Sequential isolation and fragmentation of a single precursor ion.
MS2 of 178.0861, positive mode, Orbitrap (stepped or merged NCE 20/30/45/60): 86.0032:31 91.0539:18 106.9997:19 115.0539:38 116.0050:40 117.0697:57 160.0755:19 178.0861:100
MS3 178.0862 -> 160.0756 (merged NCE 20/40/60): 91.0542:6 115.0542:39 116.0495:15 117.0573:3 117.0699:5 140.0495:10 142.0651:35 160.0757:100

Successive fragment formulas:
C10H12NO2+ -(H2O)-> C10H10NO+
The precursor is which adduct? [M+H]+. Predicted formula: C10H11NO2. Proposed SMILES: O=C(O)c1cccc2c1CCNC2.
